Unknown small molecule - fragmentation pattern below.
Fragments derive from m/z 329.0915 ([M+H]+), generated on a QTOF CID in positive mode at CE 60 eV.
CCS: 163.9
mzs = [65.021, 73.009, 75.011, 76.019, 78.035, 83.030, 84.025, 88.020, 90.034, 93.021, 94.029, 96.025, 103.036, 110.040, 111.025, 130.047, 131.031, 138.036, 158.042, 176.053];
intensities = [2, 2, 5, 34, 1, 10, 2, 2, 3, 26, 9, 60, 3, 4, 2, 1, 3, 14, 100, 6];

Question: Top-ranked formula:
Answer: C15H12F4N2O2
Question: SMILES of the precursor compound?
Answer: CN(C(=O)c1cc(OCC(F)F)ccn1)c1ccc(F)c(F)c1
